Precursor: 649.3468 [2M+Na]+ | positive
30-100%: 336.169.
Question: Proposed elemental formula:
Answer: C18H23N3O2
Question: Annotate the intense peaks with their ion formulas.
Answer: 336.169 C18H23N3NaO2+
Question: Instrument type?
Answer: Bruker timsTOF Pro 2
Question: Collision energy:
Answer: 40 eV
Question: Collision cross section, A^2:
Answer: 272.8
